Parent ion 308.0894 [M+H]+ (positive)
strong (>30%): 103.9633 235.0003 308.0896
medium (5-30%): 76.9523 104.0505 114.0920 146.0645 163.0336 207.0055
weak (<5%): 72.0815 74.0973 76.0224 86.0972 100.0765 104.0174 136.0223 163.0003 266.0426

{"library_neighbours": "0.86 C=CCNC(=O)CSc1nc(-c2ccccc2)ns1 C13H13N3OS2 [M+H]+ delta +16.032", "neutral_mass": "307.0813", "formula": "C14H17N3OS2", "neutral_losses": "C3H6 (propene) to 266.0426", "groups": "amide, thioether, benzene ring", "smiles": "c1cccc(-c2nsc(SCC(=O)N(C)C(C)C)n2)c1", "name": "N-methyl-2-[(3-phenyl-1,2,4-thiadiazol-5-yl)sulfanyl]-N-(propan-2-yl)acetamide", "instrument": "Bruker timsTOF Pro 2", "collision_energy": "stepped 20/40/60 eV", "ccs": "169.8"}
